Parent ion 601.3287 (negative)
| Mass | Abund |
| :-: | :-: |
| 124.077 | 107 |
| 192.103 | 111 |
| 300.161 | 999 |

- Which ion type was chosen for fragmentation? [2M-H]-
- MolecularFormula: C18H23NO3
- Deduced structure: Cc1cccc(CC(CNC(=O)CC2C=CCC2)C(=O)O)c1
- MS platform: Bruker timsTOF Pro 2
- Which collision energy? 40 eV
- CCS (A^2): 250.3
